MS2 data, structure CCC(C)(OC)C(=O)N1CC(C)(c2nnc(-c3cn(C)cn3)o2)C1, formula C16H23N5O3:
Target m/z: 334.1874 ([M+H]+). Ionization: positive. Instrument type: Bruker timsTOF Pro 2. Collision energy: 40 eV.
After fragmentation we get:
- >30%: 191.0936
- 5-30%: 87.0809,108.0567,109.0402,148.0878,163.0989
- <5%: 83.0497,124.0514
